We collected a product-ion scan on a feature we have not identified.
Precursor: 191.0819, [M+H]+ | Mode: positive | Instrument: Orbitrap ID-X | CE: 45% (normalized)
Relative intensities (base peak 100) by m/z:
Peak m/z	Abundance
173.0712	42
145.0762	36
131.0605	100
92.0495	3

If [M+H]+ is correct, the neutral compound is 191.0819 - 1.0073 = 190.0746 Da.
2 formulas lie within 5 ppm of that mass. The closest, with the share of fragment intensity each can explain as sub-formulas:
C10H10N2O2 +2.1 ppm, 100%
C7H11FN2O3 -3.9 ppm, 0%
Peak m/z 131.0605 is consistent with C8H7N2+, a subformula of C10H10N2O2 but not of C7H11FN2O3.
Most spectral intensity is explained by C10H10N2O2; it sits at +2.1 ppm with RDBE 7.
Major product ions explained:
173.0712 C10H9N2O+, loss of water (H2O)
145.0762 C9H9N2+, loss of formic acid (or H2O + CO) (CH2O2)
131.0605 C8H7N2+, loss of acetic acid (C2H4O2)
Spectrum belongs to Procodazole (C10H10N2O2); structure given as O=C(O)CCc1nc2ccccc2[nH]1.
